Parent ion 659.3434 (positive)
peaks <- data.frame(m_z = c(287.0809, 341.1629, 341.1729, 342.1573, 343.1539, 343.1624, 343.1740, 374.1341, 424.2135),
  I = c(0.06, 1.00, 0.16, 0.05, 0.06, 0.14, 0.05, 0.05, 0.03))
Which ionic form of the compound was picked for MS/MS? [2M+Na]+. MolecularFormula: C18H26N2OS. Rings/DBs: 7. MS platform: Bruker timsTOF Pro 2. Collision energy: 20 eV. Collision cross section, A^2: 248.3.
